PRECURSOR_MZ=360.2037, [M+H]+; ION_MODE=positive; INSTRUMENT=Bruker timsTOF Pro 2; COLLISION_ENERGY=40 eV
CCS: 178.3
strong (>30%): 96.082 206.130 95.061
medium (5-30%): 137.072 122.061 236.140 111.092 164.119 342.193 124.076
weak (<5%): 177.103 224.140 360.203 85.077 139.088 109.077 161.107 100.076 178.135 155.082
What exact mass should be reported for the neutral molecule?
359.1957
Precursor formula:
C18H26N5O3+
Write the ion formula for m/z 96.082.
C6H10N+
Deduce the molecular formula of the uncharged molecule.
C18H25N5O3
Give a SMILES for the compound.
Cn1nccc1CCC(=O)N1CCCC(O)(Cc2nc(C3CC3)no2)C1
